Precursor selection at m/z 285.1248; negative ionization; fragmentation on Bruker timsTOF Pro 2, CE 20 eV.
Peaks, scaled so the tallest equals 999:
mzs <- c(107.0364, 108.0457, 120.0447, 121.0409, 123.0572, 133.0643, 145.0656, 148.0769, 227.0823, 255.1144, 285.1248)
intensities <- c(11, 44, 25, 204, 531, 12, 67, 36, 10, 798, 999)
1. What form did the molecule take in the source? [M-H]-
2. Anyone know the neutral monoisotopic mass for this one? 286.1317
3. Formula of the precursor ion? C16H17N2O3-
4. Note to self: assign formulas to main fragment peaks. 255.1144 C15H15N2O2-, 145.0656 C10H9O-, 123.0572 C6H7N2O-, 121.0409 C6H5N2O-, 108.0457 C6H6NO-
5. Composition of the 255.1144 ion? C15H15N2O2-
6. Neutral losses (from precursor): CH2O (formaldehyde) to 255.1144
7. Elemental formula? C16H18N2O3
8. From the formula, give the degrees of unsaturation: 9
9. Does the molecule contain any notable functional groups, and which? alcohol, secondary amine, benzene ring, pyridine
10. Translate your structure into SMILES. OCC1(NCc2ncccc2O)CCOc2ccccc21
